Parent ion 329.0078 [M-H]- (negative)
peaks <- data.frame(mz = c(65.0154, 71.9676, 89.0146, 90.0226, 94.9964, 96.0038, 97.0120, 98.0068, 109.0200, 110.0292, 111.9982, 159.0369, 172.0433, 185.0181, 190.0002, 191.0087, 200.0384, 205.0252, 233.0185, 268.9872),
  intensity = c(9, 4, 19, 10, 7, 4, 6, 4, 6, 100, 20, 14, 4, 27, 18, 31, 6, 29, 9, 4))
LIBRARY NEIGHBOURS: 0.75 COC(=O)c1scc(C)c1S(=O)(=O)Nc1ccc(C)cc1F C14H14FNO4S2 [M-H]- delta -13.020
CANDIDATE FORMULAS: C13H15O4PS2 (+0.4 ppm), C12H11FN2O4S2 (+2.0 ppm), C20H10OS2 (-6.8 ppm), C9H12F6O2S2 (-9.7 ppm); 115 CHNOPSFCl formulas within 10 ppm
FORMULA: C12H11FN2O4S2
SMILES: COC(=O)c1scc(C)c1S(=O)(=O)Nc1ccncc1F
INSTRUMENT: Bruker timsTOF Pro 2
COLLISION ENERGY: 60 eV
CCS: 163.9
